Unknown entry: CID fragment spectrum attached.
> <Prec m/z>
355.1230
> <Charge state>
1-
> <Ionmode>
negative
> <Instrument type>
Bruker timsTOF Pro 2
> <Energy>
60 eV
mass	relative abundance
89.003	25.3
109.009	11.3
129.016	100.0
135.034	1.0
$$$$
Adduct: [M+HCOO]-
Formula: C14H16F2N4O2
Smiles: O=C(NCCOc1ccc(F)cc1F)NCCn1ccnc1
Name: 1-[2-(2,4-difluorophenoxy)ethyl]-3-[2-(1H-imidazol-1-yl)ethyl]urea
